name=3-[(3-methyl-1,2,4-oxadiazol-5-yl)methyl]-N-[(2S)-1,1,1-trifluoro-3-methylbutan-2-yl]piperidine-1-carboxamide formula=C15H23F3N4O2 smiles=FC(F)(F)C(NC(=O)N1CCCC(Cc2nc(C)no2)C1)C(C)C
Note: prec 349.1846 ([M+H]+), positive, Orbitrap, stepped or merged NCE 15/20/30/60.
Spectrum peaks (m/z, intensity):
- STRONG (> 30 %): 208.1082 [C10H14N3O2+] 349.1842 [C15H24F3N4O2+]
- MEDIUM (5–30 %): 70.0650 [C4H8N+] 79.0541 [C6H7+] 81.0697 [C6H9+] 83.0238 [C3H3N2O+] 96.0681 [C5H8N2+] 96.0806 [C6H10N+] 124.0756 [C7H10NO+]
- WEAK (≤ 5 %): 67.0541 [C5H7+] 80.0493 [C5H6N+] 82.0650 [C5H8N+] 94.0650 [C6H8N+] 108.0806 [C7H10N+] 109.0759 [C6H9N2+] 125.0708 [C6H9N2O+] 126.0912 [C7H12NO+] 182.1288 [C9H16N3O+]
